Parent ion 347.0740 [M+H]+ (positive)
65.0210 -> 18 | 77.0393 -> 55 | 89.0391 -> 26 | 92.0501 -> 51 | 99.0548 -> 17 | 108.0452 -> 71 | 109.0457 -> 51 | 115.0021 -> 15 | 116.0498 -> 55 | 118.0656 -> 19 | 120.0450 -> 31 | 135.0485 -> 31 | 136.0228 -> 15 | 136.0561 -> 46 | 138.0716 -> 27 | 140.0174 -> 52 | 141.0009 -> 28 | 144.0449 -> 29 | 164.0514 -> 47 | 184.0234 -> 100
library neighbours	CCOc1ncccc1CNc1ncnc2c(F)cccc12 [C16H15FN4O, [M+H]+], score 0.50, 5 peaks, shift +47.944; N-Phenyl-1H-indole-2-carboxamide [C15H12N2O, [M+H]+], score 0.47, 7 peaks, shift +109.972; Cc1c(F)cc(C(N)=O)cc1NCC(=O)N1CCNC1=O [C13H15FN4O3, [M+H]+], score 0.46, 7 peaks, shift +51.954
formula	C11H12F2N6O3S
fragments	144.0449 C9H6NO+, 136.0561 C8H7FN+, 120.0450 C7H6NO+, 92.0501 C3H7FNO+, 77.0393 C3H6FO+
rdbe	8
smiles	Cn1nnc(NS(=O)(=O)c2ccc(NC(=O)C(C)(F)F)cc2)n1
instrument	Bruker timsTOF Pro 2
collision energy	60 eV
ccs	180.6
